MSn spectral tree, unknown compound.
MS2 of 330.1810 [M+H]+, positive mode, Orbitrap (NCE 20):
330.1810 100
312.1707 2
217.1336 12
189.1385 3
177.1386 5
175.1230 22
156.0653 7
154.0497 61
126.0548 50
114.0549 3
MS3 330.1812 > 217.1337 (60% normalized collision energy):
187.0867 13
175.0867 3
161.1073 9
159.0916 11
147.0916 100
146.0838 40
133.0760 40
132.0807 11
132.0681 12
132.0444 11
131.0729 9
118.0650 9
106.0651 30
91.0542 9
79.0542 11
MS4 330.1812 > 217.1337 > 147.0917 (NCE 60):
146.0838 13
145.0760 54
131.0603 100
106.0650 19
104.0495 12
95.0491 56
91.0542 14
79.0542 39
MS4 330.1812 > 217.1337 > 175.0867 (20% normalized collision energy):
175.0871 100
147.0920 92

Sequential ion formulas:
C18H24N3O3+ -(C5H7NO2)-> C13H17N2O+ -(C4H6O)-> C9H11N2+
C18H24N3O3+ -(C5H7NO2)-> C13H17N2O+ -(C3H6)-> C10H11N2O+
1. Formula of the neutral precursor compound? C18H23N3O3
2. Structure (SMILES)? Cc1cc(COCC(=O)N2c3ccccc3N(C)CCC2C)no1
